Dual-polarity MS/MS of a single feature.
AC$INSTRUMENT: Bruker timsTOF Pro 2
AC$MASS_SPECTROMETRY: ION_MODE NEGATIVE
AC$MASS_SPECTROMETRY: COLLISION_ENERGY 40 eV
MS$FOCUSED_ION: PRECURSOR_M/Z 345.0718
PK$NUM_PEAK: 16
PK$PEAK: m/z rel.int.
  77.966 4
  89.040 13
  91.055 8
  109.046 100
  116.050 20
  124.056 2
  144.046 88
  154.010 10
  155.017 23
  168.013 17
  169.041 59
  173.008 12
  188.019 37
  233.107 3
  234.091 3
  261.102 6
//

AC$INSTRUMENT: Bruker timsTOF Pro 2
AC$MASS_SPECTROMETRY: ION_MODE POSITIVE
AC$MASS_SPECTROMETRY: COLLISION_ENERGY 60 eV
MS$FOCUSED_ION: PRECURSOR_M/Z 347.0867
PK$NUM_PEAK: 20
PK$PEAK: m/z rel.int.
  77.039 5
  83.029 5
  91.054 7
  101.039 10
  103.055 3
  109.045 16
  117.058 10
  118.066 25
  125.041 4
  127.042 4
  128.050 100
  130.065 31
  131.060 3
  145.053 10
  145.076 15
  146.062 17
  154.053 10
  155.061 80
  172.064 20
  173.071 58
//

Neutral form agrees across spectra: 346.0791 from 345.0718 as [M-H]-, 346.0794 from 347.0867 as [M+H]+.
1. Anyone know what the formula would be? C17H15FN2O3S
2. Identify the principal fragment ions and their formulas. from the [M-H]- precursor, 188.019 C7H7FNO2S-; 155.017 C7H7O2S-; 144.046 C9H6NO-; 116.050 C8H6N-; 109.046 C7H6F-
3. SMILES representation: Cc1ccc(S(=O)(=O)NCc2cc(=O)[nH]c3ccccc23)c(F)c1
